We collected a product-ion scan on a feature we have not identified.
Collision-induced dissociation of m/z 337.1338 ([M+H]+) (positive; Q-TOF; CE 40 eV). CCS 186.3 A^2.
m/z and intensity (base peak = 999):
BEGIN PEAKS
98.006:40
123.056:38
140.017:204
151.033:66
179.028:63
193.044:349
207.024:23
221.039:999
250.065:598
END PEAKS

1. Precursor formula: C15H21N4O3S+
2. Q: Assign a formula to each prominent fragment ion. 250.065 C11H12N3O2S+; 221.039 C10H9N2O2S+; 193.044 C9H9N2OS+
3. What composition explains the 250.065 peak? C11H12N3O2S+
4. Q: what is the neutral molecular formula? C15H20N4O3S
5. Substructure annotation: amide; thiazole
6. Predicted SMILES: CCN(C)C(=O)CNC(=O)c1sc(-c2c(C)noc2C)nc1C
